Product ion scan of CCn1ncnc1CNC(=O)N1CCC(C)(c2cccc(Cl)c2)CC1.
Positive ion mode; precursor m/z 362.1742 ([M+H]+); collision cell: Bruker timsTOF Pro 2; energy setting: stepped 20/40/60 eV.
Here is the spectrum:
strong (>30%): 110.072 [C5H8N3+] 153.077 [C6H9N4O+] 210.105 [C12H17ClN+]
medium (5-30%): 82.041 [C3H4N3+] 151.031 [C9H8Cl+] 362.175 [C18H25ClN5O+]
weak (<5%): 115.055 [C9H7+] 116.062 [C9H8+] 125.016 [C7H6Cl+] 125.046 [C4H5N4O+]
CCS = 186.1
